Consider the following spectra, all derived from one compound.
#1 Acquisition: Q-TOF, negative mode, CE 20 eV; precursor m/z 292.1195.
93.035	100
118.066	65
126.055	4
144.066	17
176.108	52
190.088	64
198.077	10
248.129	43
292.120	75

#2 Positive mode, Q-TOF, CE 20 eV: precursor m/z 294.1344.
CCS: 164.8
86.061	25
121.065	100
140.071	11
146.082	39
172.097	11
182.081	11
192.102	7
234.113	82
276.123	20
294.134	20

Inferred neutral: 293.1268 from 292.1195 as [M-H]-, 293.1271 from 294.1344 as [M+H]+
What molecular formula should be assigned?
C15H19NO5
Fragment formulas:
from the [M-H]- precursor, 248.129 C14H18NO3-, 190.088 C11H12NO2-, 176.108 C11H14NO-, 118.066 C8H8N-, 93.035 C6H5O-
Propose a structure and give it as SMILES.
CC(Oc1ccccc1)C(=O)N1CCOCC1CC(=O)O
Name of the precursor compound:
2-[4-(2-phenoxypropanoyl)morpholin-3-yl]acetic acid
